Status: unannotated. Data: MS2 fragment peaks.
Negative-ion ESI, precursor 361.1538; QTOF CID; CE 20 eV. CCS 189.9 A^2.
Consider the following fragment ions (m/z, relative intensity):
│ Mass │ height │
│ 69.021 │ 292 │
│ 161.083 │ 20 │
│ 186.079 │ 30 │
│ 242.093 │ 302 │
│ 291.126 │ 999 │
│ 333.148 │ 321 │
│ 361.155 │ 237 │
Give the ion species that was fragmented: [M-H]-. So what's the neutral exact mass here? 362.1604. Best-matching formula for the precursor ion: C18H17N8O-. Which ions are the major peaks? 291.126 C17H15N4O-, 186.079 C9H8N5-, 69.021 CHN4-. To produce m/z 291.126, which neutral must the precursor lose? CH2N4. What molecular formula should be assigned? C18H18N8O. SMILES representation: Cc1nn(C)c2ncc(NC(=O)C(Cc3ccccc3)n3cnnn3)cc12.
